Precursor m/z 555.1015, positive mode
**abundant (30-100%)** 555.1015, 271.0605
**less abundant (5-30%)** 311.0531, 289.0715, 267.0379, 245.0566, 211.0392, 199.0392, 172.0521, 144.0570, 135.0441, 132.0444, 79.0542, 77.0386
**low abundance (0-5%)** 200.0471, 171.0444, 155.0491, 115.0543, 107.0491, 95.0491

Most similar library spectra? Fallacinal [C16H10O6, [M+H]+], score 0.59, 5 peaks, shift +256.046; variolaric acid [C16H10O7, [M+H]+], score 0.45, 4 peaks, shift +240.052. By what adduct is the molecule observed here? [M+Na]+. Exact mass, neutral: 532.1118. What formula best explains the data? C27H20N2O10. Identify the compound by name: Dethiosecoemestrin. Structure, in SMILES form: COc1ccc(C(=O)OC2C=COC=C3C=C4C(=O)N(C)C(=O)C(=O)N4C32)cc1Oc1cc(C=O)ccc1O. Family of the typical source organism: Trichocomaceae. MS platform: Orbitrap ID-X, MSn scans merged into one pseudo-MS2. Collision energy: stepped or merged NCE 20/40/45/60.
